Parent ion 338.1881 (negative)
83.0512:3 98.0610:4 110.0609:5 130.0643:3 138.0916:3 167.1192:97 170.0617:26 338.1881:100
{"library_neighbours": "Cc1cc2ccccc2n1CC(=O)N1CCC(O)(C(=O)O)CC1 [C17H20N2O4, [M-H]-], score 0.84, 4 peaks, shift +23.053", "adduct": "[M-H]-", "formula": "C20H25N3O2", "precursor_ion": "C20H24N3O2-", "fragments": "170.0617 C11H8NO-, 167.1192 C9H15N2O-, 110.0609 C6H8NO-", "groups": "amide; benzene ring; indole; piperidine", "smiles": "Cc1cn(CC(=O)N2CCCC(C(=O)NC3CC3)C2)c2ccccc12", "instrument": "Bruker timsTOF Pro 2", "collision_energy": "20/40/60 eV combined", "ccs": "187.0"}
